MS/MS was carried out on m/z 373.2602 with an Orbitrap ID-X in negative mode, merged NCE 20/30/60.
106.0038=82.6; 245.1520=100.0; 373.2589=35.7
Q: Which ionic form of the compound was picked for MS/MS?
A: [M-H]-
Q: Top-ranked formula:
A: C21H34N4O2
Q: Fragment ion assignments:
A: 245.1520 C14H19N3O-; 106.0038 C4N3O-
Q: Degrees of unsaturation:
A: 7
Q: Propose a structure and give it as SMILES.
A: N#Cc1nc(C2CCC(CCCC)CC2)oc1NCCCN1CCOCC1
